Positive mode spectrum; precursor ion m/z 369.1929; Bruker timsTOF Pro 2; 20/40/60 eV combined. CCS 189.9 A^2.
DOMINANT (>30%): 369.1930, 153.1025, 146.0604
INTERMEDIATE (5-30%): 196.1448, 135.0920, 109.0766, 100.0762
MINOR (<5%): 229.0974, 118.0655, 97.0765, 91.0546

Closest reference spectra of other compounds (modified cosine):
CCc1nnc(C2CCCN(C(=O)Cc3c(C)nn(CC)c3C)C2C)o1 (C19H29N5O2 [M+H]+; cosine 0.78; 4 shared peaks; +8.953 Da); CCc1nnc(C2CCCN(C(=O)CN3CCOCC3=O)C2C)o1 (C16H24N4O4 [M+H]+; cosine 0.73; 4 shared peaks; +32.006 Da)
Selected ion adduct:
[M+H]+
Calc. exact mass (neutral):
368.1848
Possible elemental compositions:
C20H24N4O3 (+2.1 ppm), C19H29ClN2O3 (-2.8 ppm), C17H28ClF3N2O (+3.8 ppm), C8H24F4N10S (+3.8 ppm), C15H33ClN4S2 (+5.7 ppm); 59 CHNOPSFCl formulas within 10 ppm
Empirical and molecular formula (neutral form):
C20H24N4O3
Annotated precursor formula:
C20H25N4O3+
Compound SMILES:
Cc1cc(C)n(CC2CN(C(=O)Cc3ccc4c(c3)NC(=O)C4)CCO2)n1
